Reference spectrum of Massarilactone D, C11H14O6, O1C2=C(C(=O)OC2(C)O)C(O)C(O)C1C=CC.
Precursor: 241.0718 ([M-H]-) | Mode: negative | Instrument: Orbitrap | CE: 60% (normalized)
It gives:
m/z=41.0029 intensity=65 ion=C2HO-
m/z=43.0186 intensity=44 ion=C2H3O-
m/z=44.9978 intensity=8 ion=CHO2-
m/z=51.0237 intensity=5 ion=C4H3-
m/z=55.0186 intensity=10 ion=C3H3O-
m/z=57.0342 intensity=22 ion=C3H5O-
m/z=59.0135 intensity=44 ion=C2H3O2-
m/z=65.0393 intensity=5 ion=C5H5-
m/z=67.0186 intensity=28 ion=C4H3O-
m/z=69.0342 intensity=93 ion=C4H5O-
m/z=71.0135 intensity=11 ion=C3H3O2-
m/z=71.0499 intensity=7 ion=C4H7O-
m/z=81.0343 intensity=16 ion=C5H5O-
m/z=83.0135 intensity=4 ion=C4H3O2-
m/z=83.0499 intensity=76 ion=C5H7O-
m/z=84.0214 intensity=4 ion=C4H4O2-
m/z=85.0292 intensity=100 ion=C4H5O2-
m/z=97.0292 intensity=6 ion=C5H5O2-
m/z=99.0449 intensity=5 ion=C5H7O2-
m/z=113.0242 intensity=15 ion=C5H5O3-
